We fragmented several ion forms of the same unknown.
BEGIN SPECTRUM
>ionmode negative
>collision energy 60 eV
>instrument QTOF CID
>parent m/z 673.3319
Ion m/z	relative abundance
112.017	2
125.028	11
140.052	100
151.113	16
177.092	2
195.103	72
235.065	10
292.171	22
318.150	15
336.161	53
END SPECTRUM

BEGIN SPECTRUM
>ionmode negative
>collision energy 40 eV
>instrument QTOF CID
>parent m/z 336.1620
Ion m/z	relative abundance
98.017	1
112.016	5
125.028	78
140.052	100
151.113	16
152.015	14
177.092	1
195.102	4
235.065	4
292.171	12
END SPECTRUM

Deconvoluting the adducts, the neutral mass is 337.1696 from 673.3319 as [2M-H]-, 337.1693 from 336.1620 as [M-H]-.
Q: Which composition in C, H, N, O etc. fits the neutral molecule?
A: C18H24FNO4
Q: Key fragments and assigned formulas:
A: from the [M-H]- precursor, 292.171 C17H23FNO2-; 152.015 C7H3FNO2-; 151.113 C10H15O-; 140.052 C7H7FNO-; 125.028 C6H4FNO-
Q: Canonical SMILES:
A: COc1cc(F)cc(NC(=O)C(C)(CC(=O)O)C2CCCCC2)c1
